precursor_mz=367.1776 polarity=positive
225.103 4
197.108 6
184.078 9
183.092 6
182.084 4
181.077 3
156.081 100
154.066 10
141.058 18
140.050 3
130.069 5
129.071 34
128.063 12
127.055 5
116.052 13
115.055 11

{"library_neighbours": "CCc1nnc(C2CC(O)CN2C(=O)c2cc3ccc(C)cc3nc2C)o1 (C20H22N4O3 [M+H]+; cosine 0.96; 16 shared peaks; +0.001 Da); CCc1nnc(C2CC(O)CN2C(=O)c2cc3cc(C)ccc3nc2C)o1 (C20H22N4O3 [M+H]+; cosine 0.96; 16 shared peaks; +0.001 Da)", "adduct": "[M+H]+", "neutral_mass": "366.1692", "candidate_formulas": "C20H22N4O3 (+3.1 ppm), C14H24F2N4O5 (-3.1 ppm), C16H27FO8 (+3.6 ppm), C20H22F4N2 (-4.3 ppm); 62 CHNOPSFCl formulas within 10 ppm", "formula": "C20H22N4O3", "precursor_ion": "C20H23N4O3+", "fragments": "156.081 C11H10N+; 154.066 C11H8N+; 141.058 C10H7N+", "name": "3-[(2R,4S)-4-methoxy-2-(5-methyl-1,3,4-oxadiazol-2-yl)pyrrolidine-1-carbonyl]-2,6-dimethylquinoline", "smiles": "COC1CC(c2nnc(C)o2)N(C(=O)c2cc3cc(C)ccc3nc2C)C1", "instrument": "Bruker timsTOF Pro 2", "collision_energy": "60 eV", "ccs": "187.6"}
